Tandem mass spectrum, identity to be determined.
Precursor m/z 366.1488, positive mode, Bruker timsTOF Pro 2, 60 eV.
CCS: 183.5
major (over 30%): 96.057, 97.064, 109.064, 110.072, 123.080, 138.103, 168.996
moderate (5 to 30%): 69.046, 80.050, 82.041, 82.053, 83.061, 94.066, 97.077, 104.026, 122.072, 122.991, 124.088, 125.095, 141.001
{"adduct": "[M+H]+", "formula": "C17H23N3O4S", "groups": "carboxylic acid, aniline nitrogen, sulfonamide, benzene ring, pyrazole", "smiles": "CC(C)Cn1ncc(NS(=O)(=O)c2cccc(C(=O)O)c2)c1C(C)C"}
